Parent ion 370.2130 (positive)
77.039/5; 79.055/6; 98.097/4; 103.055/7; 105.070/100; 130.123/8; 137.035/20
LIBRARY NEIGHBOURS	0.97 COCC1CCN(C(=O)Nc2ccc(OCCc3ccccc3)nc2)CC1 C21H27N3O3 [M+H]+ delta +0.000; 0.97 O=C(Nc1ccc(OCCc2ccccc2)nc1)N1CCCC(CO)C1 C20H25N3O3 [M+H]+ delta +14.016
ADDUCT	[M+H]+
CANDIDATE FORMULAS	C21H27N3O3 (+1.3 ppm), C15H29F2N3O5 (-4.9 ppm), C21H30ClF2N (+6.1 ppm); 46 CHNOPSFCl formulas within 10 ppm
FORMULA	C21H27N3O3
SMILES	COCC1CCCN(C(=O)Nc2ccc(OCCc3ccccc3)nc2)C1
INSTRUMENT	Bruker timsTOF Pro 2
COLLISION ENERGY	40 eV
CCS	191.5
